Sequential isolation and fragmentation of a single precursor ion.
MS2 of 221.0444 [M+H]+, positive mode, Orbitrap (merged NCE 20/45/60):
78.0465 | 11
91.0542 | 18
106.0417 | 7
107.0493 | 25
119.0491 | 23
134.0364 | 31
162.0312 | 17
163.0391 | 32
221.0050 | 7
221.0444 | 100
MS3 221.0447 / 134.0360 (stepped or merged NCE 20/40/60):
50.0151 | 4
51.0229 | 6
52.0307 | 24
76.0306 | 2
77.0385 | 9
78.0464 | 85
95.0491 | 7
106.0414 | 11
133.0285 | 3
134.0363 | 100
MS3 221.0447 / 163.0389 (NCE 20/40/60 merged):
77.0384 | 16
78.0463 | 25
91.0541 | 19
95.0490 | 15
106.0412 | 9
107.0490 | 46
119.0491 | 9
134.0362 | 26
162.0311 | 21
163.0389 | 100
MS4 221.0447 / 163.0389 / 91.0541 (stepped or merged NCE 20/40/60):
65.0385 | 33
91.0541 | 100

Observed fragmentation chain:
C11H9O5+, minus C3H3O3 gives C8H6O2+
C11H9O5+, minus C2H2O2 gives C9H7O3+
1. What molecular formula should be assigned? C11H8O5
2. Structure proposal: O=C(O)COc1ccc2ccc(=O)oc2c1
